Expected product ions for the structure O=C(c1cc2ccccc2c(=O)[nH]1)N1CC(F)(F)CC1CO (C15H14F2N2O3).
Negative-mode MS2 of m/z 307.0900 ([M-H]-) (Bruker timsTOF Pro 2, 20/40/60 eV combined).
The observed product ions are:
144.0461 999 C6H7FNO2-
187.0512 64 C10H7N2O2-
188.0353 239
198.0440 106 C11H6N2O2-
237.0671 73 C14H9N2O2-
257.0732 53 C14H10FN2O2-
287.0843 488 C15H12FN2O3-
307.0905 144 C15H13F2N2O3-
Collision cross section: 164.9
